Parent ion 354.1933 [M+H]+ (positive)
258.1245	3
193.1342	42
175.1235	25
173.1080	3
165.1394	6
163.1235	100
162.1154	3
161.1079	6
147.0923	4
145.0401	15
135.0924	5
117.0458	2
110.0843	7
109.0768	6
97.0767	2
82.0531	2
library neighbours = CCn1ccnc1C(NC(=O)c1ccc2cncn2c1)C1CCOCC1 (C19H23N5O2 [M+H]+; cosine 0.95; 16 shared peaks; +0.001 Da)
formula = C19H23N5O2
groups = amide; pyridine; imidazole
smiles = CCn1ccnc1C(NC(=O)c1ccc2nccn2c1)C1CCOCC1
instrument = Bruker timsTOF Pro 2
collision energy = 40 eV
ccs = 191.9
